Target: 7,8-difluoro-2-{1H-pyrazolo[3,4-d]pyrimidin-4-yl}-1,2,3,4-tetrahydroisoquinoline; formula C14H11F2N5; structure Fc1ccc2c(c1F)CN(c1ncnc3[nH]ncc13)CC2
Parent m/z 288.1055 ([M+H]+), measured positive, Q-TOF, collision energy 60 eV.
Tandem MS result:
(93.045 20)
(94.042 11)
(119.036 24)
(121.052 28)
(127.036 35)
(133.046 45)
(148.063 100)
(151.036 22)
Ion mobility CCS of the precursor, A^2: 163.5
